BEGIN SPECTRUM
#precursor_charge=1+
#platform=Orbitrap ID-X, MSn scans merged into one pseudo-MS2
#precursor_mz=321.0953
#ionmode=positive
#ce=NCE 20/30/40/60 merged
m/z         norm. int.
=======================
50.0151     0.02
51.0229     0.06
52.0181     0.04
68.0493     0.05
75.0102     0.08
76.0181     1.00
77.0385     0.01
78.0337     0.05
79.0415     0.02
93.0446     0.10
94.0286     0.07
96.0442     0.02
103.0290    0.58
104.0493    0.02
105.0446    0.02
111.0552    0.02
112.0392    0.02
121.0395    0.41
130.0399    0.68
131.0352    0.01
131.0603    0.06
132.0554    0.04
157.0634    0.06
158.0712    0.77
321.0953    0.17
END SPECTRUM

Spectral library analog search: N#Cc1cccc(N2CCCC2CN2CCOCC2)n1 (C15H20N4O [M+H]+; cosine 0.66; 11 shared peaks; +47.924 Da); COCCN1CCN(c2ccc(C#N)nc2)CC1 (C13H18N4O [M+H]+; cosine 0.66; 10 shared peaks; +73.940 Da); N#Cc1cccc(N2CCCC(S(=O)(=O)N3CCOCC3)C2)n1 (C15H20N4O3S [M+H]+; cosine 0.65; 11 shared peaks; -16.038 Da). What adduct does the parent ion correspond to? [M+H]+. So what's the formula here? C15H11F3N4O. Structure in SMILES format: n1ccc(OC2CN(c3cccnc3C#N)C2)cc1C(F)(F)F.
